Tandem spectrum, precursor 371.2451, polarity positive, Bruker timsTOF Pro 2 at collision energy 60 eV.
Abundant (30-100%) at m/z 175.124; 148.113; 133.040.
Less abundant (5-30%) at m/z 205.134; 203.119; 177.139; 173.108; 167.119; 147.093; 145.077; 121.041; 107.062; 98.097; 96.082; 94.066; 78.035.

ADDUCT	[M+H]+
CANDIDATE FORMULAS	C21H30N4O2 (+2.6 ppm), C17H35FO7 (+3.1 ppm), C18H34N4O2S (-6.5 ppm); 36 CHNOPSFCl formulas within 10 ppm
FORMULA	C21H30N4O2
PRECURSOR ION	C21H31N4O2+
FRAGMENTS	175.124 C11H15N2+; 173.108 C11H13N2+; 167.119 C9H15N2O+; 133.040 C7H5N2O+; 121.041 C6H5N2O+; 107.062 C6H7N2+; 98.097 C6H12N+; 78.035 C5H4N+
GROUPS	amide, lactam, pyridine, piperidine
NAME	2-methyl-8-[2-(3-methylpiperidin-1-yl)pyridine-4-carbonyl]-2,8-diazaspiro[4.5]decan-1-one
SMILES	CC1CCCN(c2cc(C(=O)N3CCC4(CCN(C)C4=O)CC3)ccn2)C1
